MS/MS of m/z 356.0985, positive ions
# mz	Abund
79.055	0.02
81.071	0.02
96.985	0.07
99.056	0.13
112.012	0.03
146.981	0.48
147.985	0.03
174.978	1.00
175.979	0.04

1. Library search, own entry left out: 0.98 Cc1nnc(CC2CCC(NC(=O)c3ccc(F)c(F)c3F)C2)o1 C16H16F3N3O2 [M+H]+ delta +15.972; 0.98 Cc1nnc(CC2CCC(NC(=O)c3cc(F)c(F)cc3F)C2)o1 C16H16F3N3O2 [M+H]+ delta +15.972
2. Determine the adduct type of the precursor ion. [M+H]+
3. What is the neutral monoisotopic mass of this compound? 355.0899
4. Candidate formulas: C16H16ClF2N3O2 (+3.7 ppm), C15H18ClN3O5 (-6.4 ppm), C10H16F6N3O2P (+7.9 ppm); 98 CHNOPSFCl formulas within 10 ppm
5. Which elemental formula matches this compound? C16H16ClF2N3O2
6. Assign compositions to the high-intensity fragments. 146.981 C6H2ClF2+, 99.056 C4H7N2O+
7. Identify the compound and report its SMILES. Cc1nnc(CC2CCC(NC(=O)c3c(F)ccc(F)c3Cl)C2)o1
8. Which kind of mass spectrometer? Bruker timsTOF Pro 2
9. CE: 60 eV
